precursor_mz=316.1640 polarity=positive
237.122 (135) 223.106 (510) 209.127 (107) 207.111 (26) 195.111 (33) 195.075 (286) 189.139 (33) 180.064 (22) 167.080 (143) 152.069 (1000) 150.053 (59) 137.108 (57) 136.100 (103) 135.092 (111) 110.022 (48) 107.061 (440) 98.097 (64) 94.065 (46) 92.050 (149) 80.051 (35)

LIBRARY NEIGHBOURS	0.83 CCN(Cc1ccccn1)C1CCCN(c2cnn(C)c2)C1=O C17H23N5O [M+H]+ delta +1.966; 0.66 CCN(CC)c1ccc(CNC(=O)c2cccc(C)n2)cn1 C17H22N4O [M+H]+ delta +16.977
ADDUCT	[M+H]+
FORMULA	C15H20F3N3O
SMILES	CCN(Cc1ccccn1)C1CCCN(CC(F)(F)F)C1=O
INSTRUMENT	Bruker timsTOF Pro 2
COLLISION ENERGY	40 eV
CCS	164.8
